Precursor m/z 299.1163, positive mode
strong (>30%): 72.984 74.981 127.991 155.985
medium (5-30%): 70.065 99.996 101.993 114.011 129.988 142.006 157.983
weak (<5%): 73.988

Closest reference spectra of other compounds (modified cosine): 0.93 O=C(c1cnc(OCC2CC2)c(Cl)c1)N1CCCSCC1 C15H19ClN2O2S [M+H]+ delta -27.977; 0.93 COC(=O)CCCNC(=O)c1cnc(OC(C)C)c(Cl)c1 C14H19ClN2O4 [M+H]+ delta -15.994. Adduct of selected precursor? [M+H]+. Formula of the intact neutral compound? C14H19ClN2O3. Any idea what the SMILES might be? O(C)CC1CCN1C(=O)c1cnc(OC(C)C)c(Cl)c1. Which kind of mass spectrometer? Bruker timsTOF Pro 2. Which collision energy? 60 eV. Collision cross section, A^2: 172.0.
